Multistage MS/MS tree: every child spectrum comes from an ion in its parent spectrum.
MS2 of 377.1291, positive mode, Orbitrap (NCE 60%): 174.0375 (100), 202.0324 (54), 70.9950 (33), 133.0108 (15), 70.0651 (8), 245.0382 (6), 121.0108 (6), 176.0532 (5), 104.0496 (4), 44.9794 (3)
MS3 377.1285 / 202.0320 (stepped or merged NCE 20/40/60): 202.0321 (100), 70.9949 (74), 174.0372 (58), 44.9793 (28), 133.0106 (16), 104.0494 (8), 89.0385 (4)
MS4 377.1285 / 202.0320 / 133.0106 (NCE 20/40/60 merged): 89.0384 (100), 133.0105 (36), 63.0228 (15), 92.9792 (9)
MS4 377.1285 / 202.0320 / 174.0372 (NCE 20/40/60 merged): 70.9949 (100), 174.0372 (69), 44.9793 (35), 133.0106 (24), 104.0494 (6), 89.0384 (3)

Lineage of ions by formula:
C17H21N4O4S+, minus C6H13N3O3 gives C11H8NOS+, minus CO gives C10H8NS+
Q: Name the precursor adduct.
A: [M+H]+
Q: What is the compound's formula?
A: C17H20N4O4S
Q: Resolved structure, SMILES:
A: Cc1nc(-c2ccccc2)sc1C(=O)NC(CCCNC(N)=O)C(=O)O
Q: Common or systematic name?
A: EiM08-03954
